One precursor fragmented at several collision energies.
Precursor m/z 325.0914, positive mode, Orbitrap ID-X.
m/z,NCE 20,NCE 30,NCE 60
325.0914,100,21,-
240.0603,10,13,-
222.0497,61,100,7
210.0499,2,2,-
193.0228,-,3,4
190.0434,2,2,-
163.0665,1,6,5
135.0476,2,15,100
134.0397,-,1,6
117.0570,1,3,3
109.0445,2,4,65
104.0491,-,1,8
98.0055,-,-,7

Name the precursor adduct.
[M+H]+
Elemental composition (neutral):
C17H13FN4S
What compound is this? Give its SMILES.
Fc1ccc(Cc2nc3n(n2)N=C(c2ccccc2)CS3)cc1
